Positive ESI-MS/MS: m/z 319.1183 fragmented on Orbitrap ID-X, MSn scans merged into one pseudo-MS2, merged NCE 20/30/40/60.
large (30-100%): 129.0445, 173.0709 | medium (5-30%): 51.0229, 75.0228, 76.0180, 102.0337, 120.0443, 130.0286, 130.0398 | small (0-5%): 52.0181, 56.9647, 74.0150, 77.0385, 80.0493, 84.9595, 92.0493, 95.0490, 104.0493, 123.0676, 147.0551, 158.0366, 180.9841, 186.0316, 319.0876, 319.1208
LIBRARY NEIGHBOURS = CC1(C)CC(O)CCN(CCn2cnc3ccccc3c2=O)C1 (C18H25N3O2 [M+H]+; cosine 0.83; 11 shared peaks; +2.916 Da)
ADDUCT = [M+H]+
NEUTRAL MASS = 318.1117
FORMULA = C18H14N4O2
PRECURSOR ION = C18H15N4O2+
DIAGNOSTIC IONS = 77.0385 = phenyl
RDBE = 14
NAME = 3-[2-(4-oxo-3(4H)-quinazolinyl)ethyl]-4(3H)-quinazolinone
SMILES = O=c1c2ccccc2ncn1CCn1cnc2ccccc2c1=O
